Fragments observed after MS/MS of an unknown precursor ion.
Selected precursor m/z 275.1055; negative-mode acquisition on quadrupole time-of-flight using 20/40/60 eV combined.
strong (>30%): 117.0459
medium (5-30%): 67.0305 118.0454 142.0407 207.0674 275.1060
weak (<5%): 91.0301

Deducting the [M-H]- adduct from the precursor gives 275.1055 + 1.0073 = 276.1128 Da.
My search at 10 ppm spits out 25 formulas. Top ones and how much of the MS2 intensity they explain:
C15H12N6 +1.6 ppm, 96%
C14H16N2O4 +6.4 ppm, 92%
C12H18F2N2OS +7.2 ppm, 96%
Candidate C15H12N6 preferred (+1.6 ppm, RDBE 13); candidates such as C12H18F2N2OS achieve the same coverage only with more heteroatom kinds.
Top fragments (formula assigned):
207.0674 C12H7N4-, loss of C3H4N2
142.0407 C8H4N3-, loss of C7H7N3
117.0459 C7H5N2-, loss of C8H6N4
67.0305 C3H3N2-, loss of C12H8N4
Fragment-to-structure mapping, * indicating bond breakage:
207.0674 *c1ncccc1CNc1ccc(C#N)cn1
142.0407 *c1cccnc1-n1cccn1
67.0305 *n1cccn1
Note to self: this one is N#Cc1ccc(NCc2cccnc2-n2cccn2)nc1, C15H12N6.
